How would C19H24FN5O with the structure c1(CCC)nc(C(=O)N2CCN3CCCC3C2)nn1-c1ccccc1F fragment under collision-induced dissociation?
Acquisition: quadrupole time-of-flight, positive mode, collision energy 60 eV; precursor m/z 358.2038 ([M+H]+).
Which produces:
<mz_array>135.036 232.091 231.105 83.030 95.030 107.030 123.036 163.031 124.100 96.081 97.076</mz_array>
<intensity_array>999 425 330 283 155 138 115 89 77 46 43</intensity_array>
<annotation>"" "C12H11FN3O+" "C12H12FN4+" "" "C6H4F+" "" "" "" "" "C6H10N+" "C5H9N2+"</annotation>
CCS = 188.5
